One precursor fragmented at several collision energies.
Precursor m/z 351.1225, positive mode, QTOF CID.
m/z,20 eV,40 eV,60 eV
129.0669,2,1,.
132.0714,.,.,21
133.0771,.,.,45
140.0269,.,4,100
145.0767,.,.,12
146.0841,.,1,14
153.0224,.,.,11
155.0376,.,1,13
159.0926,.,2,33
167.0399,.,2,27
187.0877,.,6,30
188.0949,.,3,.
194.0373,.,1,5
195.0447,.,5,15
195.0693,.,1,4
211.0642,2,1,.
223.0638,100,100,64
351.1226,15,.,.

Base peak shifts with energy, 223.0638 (C11H12ClN2O+) first, then 140.0269 (C7H7ClN+) at the top of the ramp.
1. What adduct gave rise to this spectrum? [M+H]+
2. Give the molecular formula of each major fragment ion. 223.0638 C11H12ClN2O+, 167.0399 C8H8ClN2+, 155.0376 C7H8ClN2+, 153.0224 C7H6ClN2+, 146.0841 C9H10N2+, 145.0767 C9H9N2+, 140.0269 C7H7ClN+
3. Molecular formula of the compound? C16H19ClN4O3
4. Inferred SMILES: COCCc1noc(CNc2cc(N3CCCC3=O)ccc2Cl)n1
